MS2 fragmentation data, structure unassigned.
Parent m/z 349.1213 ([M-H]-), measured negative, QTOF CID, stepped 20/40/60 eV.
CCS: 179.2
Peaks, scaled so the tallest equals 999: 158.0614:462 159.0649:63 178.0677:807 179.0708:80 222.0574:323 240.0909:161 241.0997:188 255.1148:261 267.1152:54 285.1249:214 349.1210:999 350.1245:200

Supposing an [M-H]- ion, M works out to 349.1213 + 1.0073 = 350.1286 Da.
Mass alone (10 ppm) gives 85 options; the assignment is C17H19FN2O5, error +2.2 ppm, RDBE 9.
Going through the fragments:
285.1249 C16H17N2O3-, loss of CHFO2
267.1152 C13H16FN2O3-, loss of C4H2O2
255.1148 C12H16FN2O3-, loss of C5H2O2
241.0997 C11H14FN2O3-, loss of C6H4O2
222.0574 C11H9FNO3-, loss of C6H9NO2
178.0677 C10H9FNO-, loss of C7H9NO4
158.0614 C10H8NO-, loss of C7H10FNO4
Rough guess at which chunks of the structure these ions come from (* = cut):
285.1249 *CC1CN(C(=O)c2cc(N3CCCC3=O)ccc2*)CCO1
267.1152 *OCCN(*)C(=O)c1cc(N2CCCC2=O)ccc1F
178.0677 *c1cc(N2CCCC2=O)ccc1F
158.0614 *c1ccc(N2CCCC2=O)cc1*
In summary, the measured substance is O=C(O)CC1CN(C(=O)c2cc(N3CCCC3=O)ccc2F)CCO1, of composition C17H19FN2O5.
